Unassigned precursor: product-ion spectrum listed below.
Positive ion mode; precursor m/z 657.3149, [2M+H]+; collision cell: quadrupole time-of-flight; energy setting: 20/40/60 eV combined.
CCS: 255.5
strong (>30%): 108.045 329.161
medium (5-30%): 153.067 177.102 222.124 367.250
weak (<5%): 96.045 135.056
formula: C17H20N4O3
smiles: O(c1ccnc(C(=O)NC)c1)C1CCN(C(=O)c2cc[nH]c2C)C1
name: N-methyl-4-{[1-(2-methyl-1H-pyrrole-3-carbonyl)pyrrolidin-3-yl]oxy}pyridine-2-carboxamide
